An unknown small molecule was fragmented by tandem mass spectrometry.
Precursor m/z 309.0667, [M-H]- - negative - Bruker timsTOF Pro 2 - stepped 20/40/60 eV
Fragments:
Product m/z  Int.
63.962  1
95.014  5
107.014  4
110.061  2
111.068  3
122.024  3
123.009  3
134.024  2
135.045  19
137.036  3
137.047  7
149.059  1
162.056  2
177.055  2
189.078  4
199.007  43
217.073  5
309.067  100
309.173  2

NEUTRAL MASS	310.0736
PRECURSOR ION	C12H13N4O4S-
FRAGMENTS	199.007 C8H7O4S-, 135.045 C8H7O2-, 107.014 C6H3O2-
FORMULA	C12H14N4O4S
RDBE	8
GROUPS	sulfonamide; benzene ring
SMILES	N(c1nc(CC)n[nH]1)S(=O)(=O)c1ccc2c(c1)OCCO2
